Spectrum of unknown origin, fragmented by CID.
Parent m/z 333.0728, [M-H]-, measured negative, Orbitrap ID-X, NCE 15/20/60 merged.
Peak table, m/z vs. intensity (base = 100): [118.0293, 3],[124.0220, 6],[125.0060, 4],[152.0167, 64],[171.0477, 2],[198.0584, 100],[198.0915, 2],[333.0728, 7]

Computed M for [M-H]-: 333.0728 + 1.0073 = 334.0801
Candidate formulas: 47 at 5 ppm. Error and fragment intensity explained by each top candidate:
C13H16F2N2O4S +0.6 ppm, 100%
C9H21ClFN4O2PS +1.6 ppm, 63%
C16H18N2O2S2 -2.7 ppm, 100%
C16H15FN2O3S +4.0 ppm, 100%
Coverage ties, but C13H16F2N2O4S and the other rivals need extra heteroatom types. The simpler C16H18N2O2S2 is right (-2.7 ppm; RDBE 9).
The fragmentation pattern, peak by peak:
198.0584 C9H12NO2S-, loss of C7H5NS
152.0167 C7H6NOS-, loss of C9H11NOS
125.0060 C6H5OS-, loss of C10H12N2OS
124.0220 C6H6NS-, loss of C10H11NO2S
Compound: N(C(=S)Nc1sc(C)c(C)c1C(=O)OCC)c1ccccc1; Formula: C16H18N2O2S2
